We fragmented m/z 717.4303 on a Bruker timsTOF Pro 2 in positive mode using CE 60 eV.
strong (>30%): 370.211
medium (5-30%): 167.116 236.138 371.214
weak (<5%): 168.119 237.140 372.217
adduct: [2M+Na]+
formula: C19H29N3O3
fragments: 370.211 C19H29N3NaO3+, 236.138 C10H19N3NaO2+, 167.116 C7H16N2NaO+
smiles: COc1cccc(C2CC(NC(=O)N(CCNC(C)=O)C(C)C)C2)c1
